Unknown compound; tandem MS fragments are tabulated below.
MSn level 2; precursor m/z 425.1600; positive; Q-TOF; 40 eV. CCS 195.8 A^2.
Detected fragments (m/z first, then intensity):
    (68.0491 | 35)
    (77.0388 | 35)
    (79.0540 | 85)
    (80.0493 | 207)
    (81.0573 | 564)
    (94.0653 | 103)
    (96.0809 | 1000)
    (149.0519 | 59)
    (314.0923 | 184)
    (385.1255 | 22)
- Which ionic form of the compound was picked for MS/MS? [M+H]+
- Monoisotopic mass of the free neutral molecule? 424.1522
- PRECURSOR_FORMULA: C20H21F4N4O2+
- Predicted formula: C20H20F4N4O2
- Does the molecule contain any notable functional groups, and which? amide; tertiary amine; benzene ring; pyrrolidine; trifluoromethyl; aryl fluoride; alkyne
- What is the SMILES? C#CCCN(C)CC(=O)N1CCC(c2nc(-c3cccc(F)c3)no2)(C(F)(F)F)C1
